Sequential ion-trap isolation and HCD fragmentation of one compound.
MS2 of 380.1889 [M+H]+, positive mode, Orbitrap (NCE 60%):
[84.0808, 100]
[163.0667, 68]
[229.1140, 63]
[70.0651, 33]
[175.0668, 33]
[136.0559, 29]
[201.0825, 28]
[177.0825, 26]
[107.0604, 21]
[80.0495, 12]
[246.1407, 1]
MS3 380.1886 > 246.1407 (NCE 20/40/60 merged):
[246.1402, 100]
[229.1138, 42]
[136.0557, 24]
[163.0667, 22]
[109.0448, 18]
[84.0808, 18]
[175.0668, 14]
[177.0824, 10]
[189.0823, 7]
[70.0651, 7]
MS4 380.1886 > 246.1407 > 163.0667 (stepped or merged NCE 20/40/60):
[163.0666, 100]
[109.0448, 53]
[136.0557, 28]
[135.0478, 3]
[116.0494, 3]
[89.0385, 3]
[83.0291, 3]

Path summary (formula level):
C21H23FN5O+ -(C7H6N2O)-> C14H17FN3+ -(C5H9N)-> C9H8FN2+
Neutral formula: C21H22FN5O
Suggested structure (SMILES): O=C(CCc1cncnc1)N1CCCCC1c1ncc(-c2cccc(F)c2)[nH]1
